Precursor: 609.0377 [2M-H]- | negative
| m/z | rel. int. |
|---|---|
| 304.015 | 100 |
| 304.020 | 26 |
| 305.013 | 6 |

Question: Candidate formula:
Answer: C12H13Cl2NO4
Question: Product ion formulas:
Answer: 304.015 C12H12Cl2NO4-
Question: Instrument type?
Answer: Bruker timsTOF Pro 2
Question: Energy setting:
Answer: 20 eV
Question: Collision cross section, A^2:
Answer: 233.7
